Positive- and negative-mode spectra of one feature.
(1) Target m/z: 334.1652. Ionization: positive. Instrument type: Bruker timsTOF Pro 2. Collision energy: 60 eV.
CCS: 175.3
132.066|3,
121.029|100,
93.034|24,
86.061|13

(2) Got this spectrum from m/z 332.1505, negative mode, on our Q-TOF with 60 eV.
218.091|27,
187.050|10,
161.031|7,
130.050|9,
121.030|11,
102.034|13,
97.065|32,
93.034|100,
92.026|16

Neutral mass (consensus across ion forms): 333.1579 from 334.1652 as [M+H]+, 333.1578 from 332.1505 as [M-H]-
Anyone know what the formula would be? C18H23NO5
Q: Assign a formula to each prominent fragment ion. from the [M+H]+ precursor, 132.066 C5H10NO3+, 121.029 C7H5O2+, 93.034 C6H5O+, 86.061 C4H8NO+
Structure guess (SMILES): O=C(O)C1CN(C(=O)c2ccccc2OC2CCCCC2)CCO1
